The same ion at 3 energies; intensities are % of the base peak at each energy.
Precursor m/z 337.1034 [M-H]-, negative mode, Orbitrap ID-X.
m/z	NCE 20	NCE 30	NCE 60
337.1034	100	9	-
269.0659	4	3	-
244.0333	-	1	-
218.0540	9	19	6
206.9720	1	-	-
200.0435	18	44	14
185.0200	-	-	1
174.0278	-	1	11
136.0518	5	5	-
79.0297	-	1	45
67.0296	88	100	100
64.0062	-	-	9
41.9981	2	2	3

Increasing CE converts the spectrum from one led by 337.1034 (C14H12F3N6O-) to one led by 67.0296 (C3H3N2-).
1. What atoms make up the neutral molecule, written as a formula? C14H13F3N6O
2. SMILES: Cn1nc(C(F)(F)F)c2cc(C(=O)NCCn3cccn3)cnc21
